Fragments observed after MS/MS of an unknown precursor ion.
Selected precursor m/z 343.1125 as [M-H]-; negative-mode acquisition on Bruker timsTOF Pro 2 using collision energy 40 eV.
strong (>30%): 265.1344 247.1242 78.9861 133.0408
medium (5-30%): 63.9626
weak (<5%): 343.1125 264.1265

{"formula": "C18H20N2O3S", "smiles": "CS(=O)(=O)Nc1ccccc1NC(=O)c1ccc2c(c1)CCCC2"}
